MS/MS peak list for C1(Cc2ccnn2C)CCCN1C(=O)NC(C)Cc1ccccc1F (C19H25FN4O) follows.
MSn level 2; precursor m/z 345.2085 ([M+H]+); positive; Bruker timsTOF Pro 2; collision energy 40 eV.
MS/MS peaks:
m/z=70.0662, I=100 = C4H8N+
m/z=95.0609, I=10 = C5H7N2+
m/z=97.0766, I=86 = C5H9N2+
m/z=109.0455, I=26 = C7H6F+
m/z=121.0771, I=3
m/z=123.0560, I=13 = C6H7N2O+
m/z=137.0770, I=4 = C9H10F+
m/z=149.1082, I=8
m/z=164.1195, I=5
m/z=166.1346, I=3
m/z=192.1141, I=59 = C10H14N3O+
Ion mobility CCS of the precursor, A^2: 178.5
